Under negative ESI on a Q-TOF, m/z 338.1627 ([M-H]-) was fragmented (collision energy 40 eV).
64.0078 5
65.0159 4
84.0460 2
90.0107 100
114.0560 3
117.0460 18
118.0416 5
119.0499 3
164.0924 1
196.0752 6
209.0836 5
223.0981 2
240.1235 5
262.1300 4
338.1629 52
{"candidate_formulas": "C10H23ClFN9O (+0.5 ppm), C18H21N5O2 (+1.3 ppm), C13H21F4N5O (+5.2 ppm), C17H25NO6 (+5.3 ppm), C10H22FN7O5 (+9.8 ppm); 33 CHNOPSFCl formulas within 10 ppm", "formula": "C18H21N5O2", "fragments": "240.1235 C13H14N5-, 118.0416 C6H4N3-, 90.0107 C4N3-", "smiles": "N#Cc1c(CCCNC(=O)C2CCCO2)nn(-c2ccccc2)c1N"}
